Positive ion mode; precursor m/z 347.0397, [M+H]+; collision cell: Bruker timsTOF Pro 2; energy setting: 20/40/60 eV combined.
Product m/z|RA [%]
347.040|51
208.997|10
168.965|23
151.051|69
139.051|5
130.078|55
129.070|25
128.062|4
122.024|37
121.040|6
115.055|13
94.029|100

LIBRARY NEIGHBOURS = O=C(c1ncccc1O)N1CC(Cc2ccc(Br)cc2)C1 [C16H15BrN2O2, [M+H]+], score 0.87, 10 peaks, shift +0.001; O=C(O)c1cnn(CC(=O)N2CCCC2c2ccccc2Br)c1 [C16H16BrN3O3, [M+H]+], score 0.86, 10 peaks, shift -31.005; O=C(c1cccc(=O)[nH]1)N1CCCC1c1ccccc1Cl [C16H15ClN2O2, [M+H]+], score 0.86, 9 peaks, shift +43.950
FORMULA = C16H15BrN2O2
PRECURSOR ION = C16H16BrN2O2+
SMILES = O=C(c1cc(O)ccn1)N1CC(Cc2ccccc2Br)C1
